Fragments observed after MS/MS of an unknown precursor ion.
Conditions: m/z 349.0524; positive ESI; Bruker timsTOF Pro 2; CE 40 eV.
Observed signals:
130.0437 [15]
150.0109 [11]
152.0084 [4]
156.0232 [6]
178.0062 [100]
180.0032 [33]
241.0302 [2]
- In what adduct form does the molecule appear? [M+H]+
- Calc. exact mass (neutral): 348.0448
- Which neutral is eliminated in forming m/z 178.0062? C6H9N3OS
- Give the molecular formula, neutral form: C15H13ClN4O2S
- Hydrogen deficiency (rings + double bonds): 11
- Report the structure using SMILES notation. CCc1nnc(NC(=O)c2c(-c3ccccc3Cl)noc2C)s1
